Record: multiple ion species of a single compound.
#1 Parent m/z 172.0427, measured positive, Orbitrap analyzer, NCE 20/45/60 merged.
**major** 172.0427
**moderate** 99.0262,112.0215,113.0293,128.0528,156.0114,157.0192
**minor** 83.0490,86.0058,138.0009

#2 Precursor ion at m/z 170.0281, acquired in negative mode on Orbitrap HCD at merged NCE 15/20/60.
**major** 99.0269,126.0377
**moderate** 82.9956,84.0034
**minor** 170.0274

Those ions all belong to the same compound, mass 171.0354 from 172.0427 as [M+H]+; 171.0354 from 170.0281 as [M-H]-.
FORMULA	C7H9NO2S
FRAGMENTS	from the [M+H]+ precursor, 157.0192 C6H7NO2S+; 156.0114 C6H6NO2S+; 128.0528 C6H10NS+; 113.0293 C5H7NS+; 112.0215 C5H6NS+
SMILES	CC(C)c1ncsc1C(=O)O
